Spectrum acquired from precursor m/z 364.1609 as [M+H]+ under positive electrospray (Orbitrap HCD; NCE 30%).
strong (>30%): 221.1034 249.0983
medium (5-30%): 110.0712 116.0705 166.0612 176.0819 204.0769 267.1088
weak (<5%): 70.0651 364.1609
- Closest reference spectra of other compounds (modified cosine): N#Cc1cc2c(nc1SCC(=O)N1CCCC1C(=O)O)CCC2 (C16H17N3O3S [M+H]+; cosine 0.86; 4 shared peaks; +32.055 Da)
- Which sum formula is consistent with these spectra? C16H21N5O5
- Molecular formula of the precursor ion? C16H22N5O5+
- Key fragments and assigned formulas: 249.0983 C11H13N4O3+; 221.1034 C10H13N4O2+; 176.0819 C9H10N3O+; 116.0705 C5H10NO2+; 110.0712 C5H8N3+
- Any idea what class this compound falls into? Polypeptides
- Chemical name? Pglu-his-pro
- Write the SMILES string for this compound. O=C1CCC(C(=O)NC(Cc2cnc[nH]2)C(=O)N2CCCC2C(=O)O)N1
